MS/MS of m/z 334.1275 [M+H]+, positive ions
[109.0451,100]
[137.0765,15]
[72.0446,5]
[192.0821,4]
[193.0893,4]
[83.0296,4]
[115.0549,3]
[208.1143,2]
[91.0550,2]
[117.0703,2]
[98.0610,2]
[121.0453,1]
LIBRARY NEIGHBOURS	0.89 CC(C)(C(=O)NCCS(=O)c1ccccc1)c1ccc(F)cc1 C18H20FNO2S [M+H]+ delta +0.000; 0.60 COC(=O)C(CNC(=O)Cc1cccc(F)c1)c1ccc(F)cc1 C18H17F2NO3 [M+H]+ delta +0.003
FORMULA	C18H20FNO2S
RDBE	9
GROUPS	amide; benzene ring; aryl fluoride
SMILES	CC(C)(C(=O)NCCS(=O)c1ccccc1)c1ccccc1F
NAME	N-[2-(benzenesulfinyl)ethyl]-2-(2-fluorophenyl)-2-methylpropanamide
INSTRUMENT	Bruker timsTOF Pro 2
COLLISION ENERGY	60 eV
CCS	175.5
